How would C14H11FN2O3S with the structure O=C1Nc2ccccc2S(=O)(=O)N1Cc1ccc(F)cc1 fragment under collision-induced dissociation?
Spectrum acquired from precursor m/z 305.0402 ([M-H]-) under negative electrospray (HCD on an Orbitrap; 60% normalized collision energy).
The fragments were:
intense (> 30 %)	120.0445	92.0497	132.0318	41.9979
moderate (5–30 %)	64.9695	63.9617	118.0289
faint (≤ 5 %)	153.9955
